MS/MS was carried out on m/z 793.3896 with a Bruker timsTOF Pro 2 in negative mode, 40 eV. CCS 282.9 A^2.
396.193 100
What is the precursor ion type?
[2M-H]-
Neutral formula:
C22H27N3O4
Proposed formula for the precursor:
C44H53N6O8-
Which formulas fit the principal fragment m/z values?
396.193 C22H26N3O4-
Sum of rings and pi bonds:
11
